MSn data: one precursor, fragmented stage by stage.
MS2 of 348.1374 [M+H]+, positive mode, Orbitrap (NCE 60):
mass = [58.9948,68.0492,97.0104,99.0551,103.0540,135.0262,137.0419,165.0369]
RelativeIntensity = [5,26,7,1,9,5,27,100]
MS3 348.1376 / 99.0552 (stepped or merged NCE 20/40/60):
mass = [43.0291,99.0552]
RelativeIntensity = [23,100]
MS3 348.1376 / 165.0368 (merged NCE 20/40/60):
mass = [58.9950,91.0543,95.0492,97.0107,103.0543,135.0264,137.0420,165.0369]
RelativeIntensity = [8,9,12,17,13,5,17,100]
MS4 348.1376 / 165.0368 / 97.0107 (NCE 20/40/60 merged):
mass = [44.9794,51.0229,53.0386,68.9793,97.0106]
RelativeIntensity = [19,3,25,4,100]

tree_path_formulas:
C17H22N3O3S+, minus C13H15NO2S gives C4H7N2O+
C17H22N3O3S+, minus C8H13N3O2 gives C9H9OS+, minus C4H4O gives C5H5S+
1. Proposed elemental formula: C17H21N3O3S
2. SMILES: CCc1nnc(C2CC(O)CN2C(=O)c2csc3c2CCCC3)o1
